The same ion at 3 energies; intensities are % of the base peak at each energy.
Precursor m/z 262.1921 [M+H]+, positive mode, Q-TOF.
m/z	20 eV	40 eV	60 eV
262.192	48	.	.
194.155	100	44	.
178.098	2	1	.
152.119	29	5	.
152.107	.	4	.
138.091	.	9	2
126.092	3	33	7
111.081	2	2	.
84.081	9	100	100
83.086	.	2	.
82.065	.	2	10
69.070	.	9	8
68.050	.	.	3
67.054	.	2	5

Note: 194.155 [C12H20NO+] is the top peak at low CE, replaced by 84.081 [C5H10N+] once the energy is high.
Assigned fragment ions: 194.155 C12H20NO+, 152.119 C8H14N3+, 126.092 C7H12NO+, 84.081 C5H10N+, 82.065 C5H8N+
What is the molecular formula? C15H23N3O
Structure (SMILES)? CC(CC(=O)N1CCCC1Cn1cccn1)C1CC1
